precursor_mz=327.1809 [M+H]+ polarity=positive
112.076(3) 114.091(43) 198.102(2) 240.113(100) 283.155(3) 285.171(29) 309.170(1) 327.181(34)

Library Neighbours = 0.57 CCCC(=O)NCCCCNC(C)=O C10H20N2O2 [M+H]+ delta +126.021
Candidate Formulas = C18H22N4O2 (-2.0 ppm), C17H26O6 (+2.1 ppm), C11H27FN6S2 (+4.2 ppm), C13H25F3N4S (-4.8 ppm); 18 CHNOPSFCl formulas within 5 ppm
Formula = C18H22N4O2
Neutral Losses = C4H9NO (morpholine) to 240.113
Groups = ketone; tertiary amine; benzene ring; morpholine; imidazole; pyrazole
Name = 1-[2-methyl-4-(2-morpholin-4-ylethyl)-4H-pyrazolo[1,5-a]benzimidazol-3-yl]ethanone
Smiles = C1CN(CCn2c3ccccc3n3nc(C)c(C(C)=O)c23)CCO1
Instrument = Orbitrap ID-X
Collision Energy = 30% (normalized)
